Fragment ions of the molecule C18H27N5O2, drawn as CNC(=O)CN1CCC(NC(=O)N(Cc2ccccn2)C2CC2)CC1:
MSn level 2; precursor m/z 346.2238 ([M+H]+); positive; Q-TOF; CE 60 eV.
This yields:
m/z 80.051[3] (C5H6N+), 92.051[52] (C6H6N+), 93.058[28] (C6H7N+), 96.045[5] (C5H6NO+), 96.082[5] (C6H10N+), 117.058[9] (C8H7N+), 132.082[6] (C9H10N+), 139.088[100] (C7H11N2O+), 149.108[6] (C9H13N2+)
